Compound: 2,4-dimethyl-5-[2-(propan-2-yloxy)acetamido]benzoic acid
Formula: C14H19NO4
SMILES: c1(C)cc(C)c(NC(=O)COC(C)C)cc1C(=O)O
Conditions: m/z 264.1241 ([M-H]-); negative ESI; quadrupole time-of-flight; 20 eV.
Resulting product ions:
big peaks (30-100%): m/z 120.0814	220.1345
mid-size peaks (5-30%): m/z 178.0877	264.1248
Ion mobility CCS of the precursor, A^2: 168.6
